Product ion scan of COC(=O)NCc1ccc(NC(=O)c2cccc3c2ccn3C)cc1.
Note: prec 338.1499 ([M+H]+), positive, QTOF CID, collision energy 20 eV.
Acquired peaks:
(132.0812, 8) C9H10N+;(158.0605, 57) C10H8NO+;(251.1186, 100) C16H15N2O+;(263.1185, 16) C17H15N2O+;(338.1513, 4) C19H20N3O3+
